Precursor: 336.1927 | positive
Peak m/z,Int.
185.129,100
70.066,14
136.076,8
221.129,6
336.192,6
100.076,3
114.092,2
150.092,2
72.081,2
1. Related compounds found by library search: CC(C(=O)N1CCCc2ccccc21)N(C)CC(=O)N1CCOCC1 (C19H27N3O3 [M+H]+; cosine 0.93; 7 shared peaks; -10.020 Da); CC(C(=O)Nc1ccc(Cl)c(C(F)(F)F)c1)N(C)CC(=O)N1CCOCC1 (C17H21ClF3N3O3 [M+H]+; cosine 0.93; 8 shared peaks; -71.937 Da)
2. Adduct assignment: [M+H]+
3. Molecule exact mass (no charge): 335.1845
4. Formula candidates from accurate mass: C17H25N3O4 (+2.7 ppm), C14H29N3O4S (-7.3 ppm), C14H26F5NO2 (-8.8 ppm), C22H25NO2 (-9.3 ppm); 27 CHNOPSFCl formulas within 10 ppm
5. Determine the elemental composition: C17H25N3O4
6. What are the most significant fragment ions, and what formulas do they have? 185.129 C9H17N2O2+; 136.076 C8H10NO+; 70.066 C4H8N+
7. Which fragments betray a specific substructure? 100.076 = methylene-morpholinium
8. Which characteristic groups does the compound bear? amide; methoxy; tertiary amine; benzene ring; morpholine
9. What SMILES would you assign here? COc1cccc(NC(=O)C(C)N(C)CC(=O)N2CCOCC2)c1
10. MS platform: Bruker timsTOF Pro 2
11. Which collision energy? stepped 20/40/60 eV
12. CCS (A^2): 186.5
